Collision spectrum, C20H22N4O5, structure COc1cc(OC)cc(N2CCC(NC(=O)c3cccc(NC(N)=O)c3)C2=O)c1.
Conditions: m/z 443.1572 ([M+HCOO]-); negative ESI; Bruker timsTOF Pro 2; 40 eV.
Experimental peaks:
Major (over 30%): 354.147 [C19H20N3O4-]
Moderate (5 to 30%): 161.072 [C9H9N2O-],189.067 [C10H9N2O2-],310.156 [C18H20N3O2-],380.126 [C20H18N3O5-]
Minor (up to 5%): 152.071 [C8H10NO2-],175.088 [C10H11N2O-],176.071 [C10H10NO2-],187.051 [C10H7N2O2-],201.067 [C11H9N2O2-],261.088 [C13H13N2O4-],278.129 [C17H16N3O-]
Collision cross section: 209.5
